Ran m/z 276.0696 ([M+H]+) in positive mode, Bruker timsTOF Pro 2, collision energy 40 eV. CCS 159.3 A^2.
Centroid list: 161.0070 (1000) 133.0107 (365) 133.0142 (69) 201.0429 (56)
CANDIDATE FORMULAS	C14H13NO3S (+2.6 ppm), C6H18ClN5OS2 (-6.6 ppm), C7H10FN7O2S (+8.2 ppm), C11H17NO3S2 (-9.7 ppm); 33 CHNOPSFCl formulas within 10 ppm
FORMULA	C14H13NO3S
PRECURSOR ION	C14H14NO3S+
SMILES	N(CC(=O)O)(C(=O)c1ccc2sccc2c1)C1CC1
